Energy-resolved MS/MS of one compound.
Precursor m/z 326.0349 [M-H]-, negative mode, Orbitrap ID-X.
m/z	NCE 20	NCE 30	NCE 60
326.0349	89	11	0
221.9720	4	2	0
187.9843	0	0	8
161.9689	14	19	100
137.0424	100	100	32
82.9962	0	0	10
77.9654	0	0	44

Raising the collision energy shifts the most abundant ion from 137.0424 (C8H9S-) to 161.9689 (C4H4NO2S2-).
- Label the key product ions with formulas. 161.9689 C4H4NO2S2-, 137.0424 C8H9S-, 77.9654 NO2S-
- Empirical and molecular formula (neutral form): C14H17NO2S3
- Output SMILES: Cc1ccccc1CSCCNS(=O)(=O)c1cccs1
